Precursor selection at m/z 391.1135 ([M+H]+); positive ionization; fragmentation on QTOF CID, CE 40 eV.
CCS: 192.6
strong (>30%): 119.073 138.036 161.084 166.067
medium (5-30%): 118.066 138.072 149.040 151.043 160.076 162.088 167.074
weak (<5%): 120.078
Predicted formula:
C19H19FN2O4S
Name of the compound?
1-{5-[(7-fluoro-2-methyl-3,4-dihydro-2H-1,4-benzoxazin-4-yl)sulfonyl]-2,3-dihydro-1H-indol-1-yl}ethan-1-one
Tentative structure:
CC(=O)N1CCc2cc(S(=O)(=O)N3CC(C)Oc4cc(F)ccc43)ccc21
